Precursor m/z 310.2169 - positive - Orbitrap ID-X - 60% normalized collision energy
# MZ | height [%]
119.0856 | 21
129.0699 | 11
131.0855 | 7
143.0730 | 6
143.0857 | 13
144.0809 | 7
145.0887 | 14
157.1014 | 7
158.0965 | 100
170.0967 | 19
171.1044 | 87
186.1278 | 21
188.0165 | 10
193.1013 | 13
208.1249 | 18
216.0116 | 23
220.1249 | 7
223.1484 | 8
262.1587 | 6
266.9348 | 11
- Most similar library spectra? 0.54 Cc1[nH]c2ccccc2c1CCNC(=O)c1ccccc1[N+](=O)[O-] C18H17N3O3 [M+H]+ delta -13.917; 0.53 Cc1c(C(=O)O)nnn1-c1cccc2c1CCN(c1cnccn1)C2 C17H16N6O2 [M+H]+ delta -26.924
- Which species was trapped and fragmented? [M+H]+
- What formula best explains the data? C21H27NO
